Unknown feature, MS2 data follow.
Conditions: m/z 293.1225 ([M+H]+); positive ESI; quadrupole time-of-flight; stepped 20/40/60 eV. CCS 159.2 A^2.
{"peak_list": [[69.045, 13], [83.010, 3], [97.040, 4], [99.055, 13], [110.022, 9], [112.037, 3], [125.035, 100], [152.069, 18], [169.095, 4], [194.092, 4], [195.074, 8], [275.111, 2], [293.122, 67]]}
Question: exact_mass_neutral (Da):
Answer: 292.1147
Question: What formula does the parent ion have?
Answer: C11H16F3N4O2+
Question: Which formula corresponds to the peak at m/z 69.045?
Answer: C3H5N2+
Question: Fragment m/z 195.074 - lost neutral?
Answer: C4H6N2O
Question: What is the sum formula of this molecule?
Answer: C11H15F3N4O2
Question: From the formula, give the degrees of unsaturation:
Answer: 5
Question: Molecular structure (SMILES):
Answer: Cn1cc(C(=O)NC2CCN(CC(F)(F)F)C2)[nH]c1=O
